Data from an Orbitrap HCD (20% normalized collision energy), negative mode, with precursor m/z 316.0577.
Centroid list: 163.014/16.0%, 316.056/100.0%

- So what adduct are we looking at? [M-H]-
- Determine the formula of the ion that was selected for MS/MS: C14H10N3O6-
- The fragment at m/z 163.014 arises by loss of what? C7H7NO3
- Candidate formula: C14H11N3O6
- Total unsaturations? 11
- List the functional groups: amide, phenol, nitro, benzene ring
- Enter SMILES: c1c(O)cc(C(=O)NN=Cc2ccc(O)c([N+](=O)[O-])c2)cc1O
- Which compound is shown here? Neuraminidase-IN-1
